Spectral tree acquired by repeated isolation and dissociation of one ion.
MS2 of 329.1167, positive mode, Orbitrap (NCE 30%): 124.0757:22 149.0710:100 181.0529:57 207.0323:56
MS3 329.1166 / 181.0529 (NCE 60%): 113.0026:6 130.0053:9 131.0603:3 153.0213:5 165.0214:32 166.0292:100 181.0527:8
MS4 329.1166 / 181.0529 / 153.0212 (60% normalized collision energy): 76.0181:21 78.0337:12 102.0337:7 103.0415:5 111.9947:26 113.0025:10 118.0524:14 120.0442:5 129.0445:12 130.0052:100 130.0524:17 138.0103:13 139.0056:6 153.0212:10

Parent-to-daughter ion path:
C17H18ClN4O+, minus C8H8N2O gives C9H10ClN2+, minus C2H4 gives C7H6ClN2+
ADDUCT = [M+H]+
FORMULA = C17H17ClN4O
SMILES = CCc1nc2ccc(Cl)cn2c1C(=O)NCc1cc(C)ccn1
